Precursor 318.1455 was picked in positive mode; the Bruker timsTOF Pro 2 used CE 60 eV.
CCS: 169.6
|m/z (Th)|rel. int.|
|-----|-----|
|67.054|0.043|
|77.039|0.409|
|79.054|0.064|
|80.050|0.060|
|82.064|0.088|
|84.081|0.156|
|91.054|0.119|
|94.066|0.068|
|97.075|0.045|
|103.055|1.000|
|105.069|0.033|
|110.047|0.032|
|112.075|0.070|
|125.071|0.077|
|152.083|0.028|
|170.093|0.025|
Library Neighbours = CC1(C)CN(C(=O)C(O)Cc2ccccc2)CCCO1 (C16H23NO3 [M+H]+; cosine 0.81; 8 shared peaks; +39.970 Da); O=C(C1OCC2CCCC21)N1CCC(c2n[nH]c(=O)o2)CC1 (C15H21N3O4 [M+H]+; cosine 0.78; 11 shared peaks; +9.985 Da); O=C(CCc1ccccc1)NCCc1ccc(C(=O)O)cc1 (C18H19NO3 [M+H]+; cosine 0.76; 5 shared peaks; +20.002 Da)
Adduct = [M+H]+
Neutral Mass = 317.1376
Candidate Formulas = C16H19N3O4 (+2.1 ppm), C9H16FN9O3 (+7.0 ppm), C11H17F2N7O2 (-9.3 ppm); 41 CHNOPSFCl formulas within 10 ppm
Formula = C16H19N3O4
Fragments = 103.055 C8H7+; 91.054 C7H7+; 84.081 C5H10N+; 82.064 C5H8N+; 77.039 C6H5+
Diagnostic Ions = 91.054 = benzyl/tropylium; 84.081 = tetrahydropyridinium (piperidine type); 77.039 = phenyl
Smiles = c1ccccc1CC(O)C(=O)N1CCC(c2n[nH]c(=O)o2)CC1
